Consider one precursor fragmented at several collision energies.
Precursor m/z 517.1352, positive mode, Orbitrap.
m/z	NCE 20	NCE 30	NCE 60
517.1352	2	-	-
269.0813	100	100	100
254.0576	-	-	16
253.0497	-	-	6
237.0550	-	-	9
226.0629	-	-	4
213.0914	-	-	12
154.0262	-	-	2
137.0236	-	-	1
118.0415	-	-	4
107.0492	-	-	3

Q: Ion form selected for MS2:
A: [M+H]+
Q: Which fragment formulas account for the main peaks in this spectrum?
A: 269.0813 C16H13O4+; 254.0576 C15H10O4+
Q: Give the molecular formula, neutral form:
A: C25H24O12
Q: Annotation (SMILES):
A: COc1ccc(-c2coc3cc(OC4OC(COC(=O)CC(=O)O)C(O)C(O)C4O)ccc3c2=O)cc1
Q: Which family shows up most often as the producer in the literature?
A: Fabaceae
